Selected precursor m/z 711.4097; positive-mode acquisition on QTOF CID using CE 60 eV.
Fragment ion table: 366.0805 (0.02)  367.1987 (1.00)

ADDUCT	[2M+Na]+
NEUTRAL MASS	344.2100
FORMULA	C20H28N2O3
